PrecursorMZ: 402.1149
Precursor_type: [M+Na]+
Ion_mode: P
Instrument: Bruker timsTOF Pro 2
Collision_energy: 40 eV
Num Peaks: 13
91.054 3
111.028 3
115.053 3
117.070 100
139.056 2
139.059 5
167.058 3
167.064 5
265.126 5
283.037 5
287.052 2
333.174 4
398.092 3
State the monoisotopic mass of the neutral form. 379.1254
Precursor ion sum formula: C19H22FNNaO4S+
Propose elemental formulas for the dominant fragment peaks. 117.070 C9H9+, 91.054 C7H7+
Determine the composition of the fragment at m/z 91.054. C7H7+
Precursor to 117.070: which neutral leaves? C10H13FNNaO4S
Class-specific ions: 91.054 = benzyl/tropylium
What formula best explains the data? C19H22FNO4S
What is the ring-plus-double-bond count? 9
Predicted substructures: alcohol; methoxy; sulfonamide; benzene ring; aryl fluoride
Proposed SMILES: COc1ccc(S(=O)(=O)N(CCO)C2CCc3ccccc32)c(C)c1F
